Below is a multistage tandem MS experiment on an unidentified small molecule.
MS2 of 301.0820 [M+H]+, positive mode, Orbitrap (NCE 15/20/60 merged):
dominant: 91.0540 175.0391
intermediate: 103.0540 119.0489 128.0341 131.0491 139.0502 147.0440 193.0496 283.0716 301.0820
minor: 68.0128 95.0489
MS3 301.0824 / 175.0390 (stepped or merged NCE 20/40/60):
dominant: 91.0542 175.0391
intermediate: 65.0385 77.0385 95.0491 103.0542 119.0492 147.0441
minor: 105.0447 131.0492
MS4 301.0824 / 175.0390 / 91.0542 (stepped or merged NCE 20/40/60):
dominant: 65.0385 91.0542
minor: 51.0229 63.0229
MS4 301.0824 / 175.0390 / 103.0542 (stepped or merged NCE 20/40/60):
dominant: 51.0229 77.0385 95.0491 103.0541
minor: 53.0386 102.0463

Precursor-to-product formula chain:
C15H13N2O5+, minus C5H6N2O2 gives C10H7O3+, minus C3O3 gives C7H7+
C15H13N2O5+, minus C5H6N2O2 gives C10H7O3+, minus C2O3 gives C8H7+
1. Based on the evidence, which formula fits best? C15H12N2O5
2. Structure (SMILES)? Cc1ocnc1C(=O)NCc1c(C(=O)O)oc2ccccc12
